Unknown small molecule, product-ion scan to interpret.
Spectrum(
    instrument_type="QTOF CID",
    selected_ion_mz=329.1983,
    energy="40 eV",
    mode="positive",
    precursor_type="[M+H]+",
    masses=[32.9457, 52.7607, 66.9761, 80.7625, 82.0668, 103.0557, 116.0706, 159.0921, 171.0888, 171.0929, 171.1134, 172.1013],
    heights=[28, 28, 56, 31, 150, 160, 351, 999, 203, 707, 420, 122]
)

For [M+H]+ the neutral molecule weighs 329.1983 - 1.0073 = 328.1910.
A 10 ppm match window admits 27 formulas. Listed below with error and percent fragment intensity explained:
C9H26FN8O2P +3.0 ppm, 89%
C18H24N4O2 +3.3 ppm, 96%
C13H22F2N8 -7.7 ppm, 85%
C11H21FN10O +8.0 ppm, 74%
C23H24N2 -8.9 ppm, 66%
Fragment-based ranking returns C18H24N4O2; error = +3.3 ppm, RDBE = 9.
Sub-formulas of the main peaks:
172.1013 C11H12N2+, loss of C7H13N2O2
171.1134 C8H15N2O2+, loss of C10H10N2
171.0929 C11H11N2+, loss of C7H14N2O2
159.0921 C10H11N2+, loss of C8H14N2O2
116.0706 C5H10NO2+, loss of C13H15N3
82.0668 C5H8N+, loss of C13H17N3O2
Likely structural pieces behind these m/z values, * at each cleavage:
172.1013 *Cc1cnc(C)n1-c1ccccc1
171.1134 *CN1CCN(C(=O)COC)CC1
171.0929 *Cc1cnc(C)n1-c1ccccc1
159.0921 *c1cnc(C)n1-c1ccccc1
Identified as 2-methoxy-1-{4-[(2-methyl-1-phenyl-1H-imidazol-5-yl)methyl]piperazin-1-yl}ethan-1-one (C18H24N4O2); SMILES: C(c1cnc(C)n1-c1ccccc1)N1CCN(C(=O)COC)CC1
